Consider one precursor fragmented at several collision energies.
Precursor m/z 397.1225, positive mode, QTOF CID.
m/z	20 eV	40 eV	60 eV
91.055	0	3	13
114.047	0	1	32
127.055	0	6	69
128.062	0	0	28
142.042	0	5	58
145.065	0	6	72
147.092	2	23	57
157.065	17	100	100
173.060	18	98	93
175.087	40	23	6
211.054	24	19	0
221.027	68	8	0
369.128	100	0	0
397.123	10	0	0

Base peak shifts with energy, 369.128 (C20H21N2O3S+) first, then 157.065 (C11H9O+) at the top of the ramp.
1. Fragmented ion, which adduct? [M+H]+
2. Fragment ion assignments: 369.128 C20H21N2O3S+, 221.027 C11H9O3S+, 175.087 C10H11N2O+, 157.065 C11H9O+, 147.092 C9H11N2+, 145.065 C10H9O+, 142.042 C10H6O+, 128.062 C10H8+
3. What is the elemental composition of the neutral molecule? C21H20N2O4S
4. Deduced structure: c1cccc2c(S(=O)(=O)N3CCNC(=O)C3c3ccccc3)ccc(OC)c12
5. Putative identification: 4-[(4-methoxynaphthalen-1-yl)sulfonyl]-3-phenylpiperazin-2-one
